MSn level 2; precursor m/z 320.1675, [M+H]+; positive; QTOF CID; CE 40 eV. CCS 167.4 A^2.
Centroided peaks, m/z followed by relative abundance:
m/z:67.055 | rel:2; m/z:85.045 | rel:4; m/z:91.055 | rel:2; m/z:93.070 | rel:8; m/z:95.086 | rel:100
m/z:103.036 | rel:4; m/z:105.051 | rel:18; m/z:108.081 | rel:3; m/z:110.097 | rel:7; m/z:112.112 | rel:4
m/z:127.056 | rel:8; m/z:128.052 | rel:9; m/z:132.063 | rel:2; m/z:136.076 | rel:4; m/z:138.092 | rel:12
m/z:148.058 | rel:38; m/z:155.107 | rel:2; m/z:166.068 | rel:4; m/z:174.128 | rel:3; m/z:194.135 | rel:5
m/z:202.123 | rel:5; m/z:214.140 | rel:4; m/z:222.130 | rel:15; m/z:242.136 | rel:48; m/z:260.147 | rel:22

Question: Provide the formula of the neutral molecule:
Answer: C15H23F2NO4
Question: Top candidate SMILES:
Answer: COC(=O)C1(NC(=O)C(F)(F)C2(O)CCC2)CCCCCC1
Question: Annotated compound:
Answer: methyl 1-[2,2-difluoro-2-(1-hydroxycyclobutyl)acetamido]cycloheptane-1-carboxylate
